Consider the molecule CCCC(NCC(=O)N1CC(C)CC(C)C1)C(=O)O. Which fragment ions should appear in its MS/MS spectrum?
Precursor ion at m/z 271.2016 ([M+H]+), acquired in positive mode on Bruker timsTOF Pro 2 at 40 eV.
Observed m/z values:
**+++, over 30%** 84.0816; 114.1288
**++, 5 to 30%** 88.0400; 102.0924; 112.1132; 126.1286; 130.0870; 225.1971
**+, up to 5%** 72.0818; 97.1025
